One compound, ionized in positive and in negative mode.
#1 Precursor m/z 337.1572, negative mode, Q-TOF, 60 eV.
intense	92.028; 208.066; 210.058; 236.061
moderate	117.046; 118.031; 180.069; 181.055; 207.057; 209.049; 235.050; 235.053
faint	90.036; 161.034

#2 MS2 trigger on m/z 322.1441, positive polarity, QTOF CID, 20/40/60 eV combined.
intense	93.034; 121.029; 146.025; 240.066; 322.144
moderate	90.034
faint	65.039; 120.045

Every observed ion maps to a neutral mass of 338.1645 from 337.1572 as [M-H]-; 338.1634 from 322.1441 as [M+H-NH3]+.
Write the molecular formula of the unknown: C20H22N2O3. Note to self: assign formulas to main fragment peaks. from the [M+H-NH3]+ precursor, 240.066 C14H10NO3+; 146.025 C8H4NO2+; 121.029 C7H5O2+; 93.034 C6H5O+; 90.034 C6H4N+. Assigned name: 2-[3-(cyclohexyloxy)benzamido]benzamide. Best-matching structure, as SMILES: NC(=O)c1ccccc1NC(=O)c1cccc(OC2CCCCC2)c1.
